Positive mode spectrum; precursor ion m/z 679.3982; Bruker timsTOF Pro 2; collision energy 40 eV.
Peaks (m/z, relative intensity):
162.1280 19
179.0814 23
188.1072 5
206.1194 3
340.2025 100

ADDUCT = [2M+H]+
NEUTRAL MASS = 339.1947
FORMULA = C20H25N3O2
PRECURSOR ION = C40H51N6O4+
SMILES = CCc1c(C(=O)N2CC(C(C)C)c3ccccc32)[nH]c(C)c1C(N)=O
